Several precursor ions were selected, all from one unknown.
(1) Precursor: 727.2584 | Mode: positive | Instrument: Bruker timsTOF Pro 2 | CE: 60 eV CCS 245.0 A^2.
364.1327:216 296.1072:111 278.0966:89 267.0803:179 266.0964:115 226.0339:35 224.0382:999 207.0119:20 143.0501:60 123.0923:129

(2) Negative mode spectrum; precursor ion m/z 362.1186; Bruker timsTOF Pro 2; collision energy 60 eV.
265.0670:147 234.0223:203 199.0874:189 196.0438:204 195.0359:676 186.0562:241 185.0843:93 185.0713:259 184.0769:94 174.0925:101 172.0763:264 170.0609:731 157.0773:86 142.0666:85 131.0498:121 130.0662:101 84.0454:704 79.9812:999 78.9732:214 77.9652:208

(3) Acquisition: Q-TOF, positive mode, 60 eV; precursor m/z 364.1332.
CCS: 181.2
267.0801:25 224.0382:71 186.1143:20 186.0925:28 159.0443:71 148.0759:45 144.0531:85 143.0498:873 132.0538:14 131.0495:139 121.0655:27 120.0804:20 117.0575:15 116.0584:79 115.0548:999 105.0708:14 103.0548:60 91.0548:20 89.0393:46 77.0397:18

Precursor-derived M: 363.1256 from 727.2584 as [2M+H]+; 363.1259 from 362.1186 as [M-H]-; 363.1259 from 364.1332 as [M+H]+.
Suggest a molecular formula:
C17H21N3O4S
List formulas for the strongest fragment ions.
from the [M+H]+ precursor, 224.0382 C10H10NO3S+; 143.0498 C10H7O+; 115.0548 C9H7+
Tentative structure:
NS(=O)(=O)c1cc(C(=O)N2CCN(C(=O)C3CC3)C2)cc2c1CCC2
